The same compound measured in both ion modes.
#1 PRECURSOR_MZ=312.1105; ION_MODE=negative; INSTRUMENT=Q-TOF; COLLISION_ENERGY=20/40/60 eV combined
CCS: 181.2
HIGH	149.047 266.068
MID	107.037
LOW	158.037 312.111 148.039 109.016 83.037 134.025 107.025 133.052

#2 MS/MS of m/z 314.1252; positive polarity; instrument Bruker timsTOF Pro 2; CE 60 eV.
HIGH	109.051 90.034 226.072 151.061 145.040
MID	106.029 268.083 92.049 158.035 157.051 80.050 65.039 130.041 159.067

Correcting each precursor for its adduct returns 313.1178 from 312.1105 as [M-H]-; 313.1179 from 314.1252 as [M+H]+.
Predicted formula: C15H15N5O3. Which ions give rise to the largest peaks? from the [M-H]- precursor, 266.068 C13H8N5O2-, 149.047 C6H5N4O-, 107.037 C4H3N4-. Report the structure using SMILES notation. CCOC(=O)Nc1ccc(Oc2cc(C)nc3ncnn23)cc1.
